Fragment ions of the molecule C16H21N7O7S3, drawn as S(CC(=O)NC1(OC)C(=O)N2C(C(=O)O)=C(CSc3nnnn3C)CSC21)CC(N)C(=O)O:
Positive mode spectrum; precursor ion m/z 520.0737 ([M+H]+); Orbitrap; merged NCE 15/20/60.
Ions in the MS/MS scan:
small, below 5% | 112.0214 214.9950 244.0281 282.0374
medium, 5-30% | 137.0710 138.0787 168.9892 171.0590 215.0490 328.0428
large, above 30% of base peak | 115.0323 161.0380
